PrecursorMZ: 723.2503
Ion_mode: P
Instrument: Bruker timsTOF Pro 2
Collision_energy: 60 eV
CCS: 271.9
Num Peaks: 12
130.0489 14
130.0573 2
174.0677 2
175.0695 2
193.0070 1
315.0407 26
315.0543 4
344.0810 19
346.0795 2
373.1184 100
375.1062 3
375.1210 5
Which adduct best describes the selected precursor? [2M+Na]+
Which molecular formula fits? C17H22N2O4S
Precursor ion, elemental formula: C34H44N4NaO8S2+
Total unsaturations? 8
What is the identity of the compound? 2,5-diethoxy-4-methyl-N-(6-methylpyridin-2-yl)benzene-1-sulfonamide
Assigned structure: CCOc1cc(S(=O)(=O)Nc2cccc(C)n2)c(OCC)cc1C
